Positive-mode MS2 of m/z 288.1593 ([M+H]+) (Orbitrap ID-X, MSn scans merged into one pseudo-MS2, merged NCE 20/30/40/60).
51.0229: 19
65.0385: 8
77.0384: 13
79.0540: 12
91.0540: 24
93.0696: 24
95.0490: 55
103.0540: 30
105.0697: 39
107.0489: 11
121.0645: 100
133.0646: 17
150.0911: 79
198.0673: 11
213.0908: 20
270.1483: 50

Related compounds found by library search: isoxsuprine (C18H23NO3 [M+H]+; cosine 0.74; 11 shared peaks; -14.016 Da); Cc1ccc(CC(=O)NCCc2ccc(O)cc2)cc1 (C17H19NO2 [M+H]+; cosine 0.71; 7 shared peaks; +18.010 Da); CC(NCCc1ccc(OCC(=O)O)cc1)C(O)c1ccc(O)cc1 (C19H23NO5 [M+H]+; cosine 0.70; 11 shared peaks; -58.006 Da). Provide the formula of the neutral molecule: C17H21NO3. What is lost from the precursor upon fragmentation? H2O (water) to 270.1483. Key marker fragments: 91.0540 = benzyl/tropylium, 77.0384 = phenyl. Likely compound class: Benzene and substituted derivatives / Phenethylamines. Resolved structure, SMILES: CC(NCCc1ccc(O)cc1)C(O)c1ccc(O)cc1. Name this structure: ritodrine.
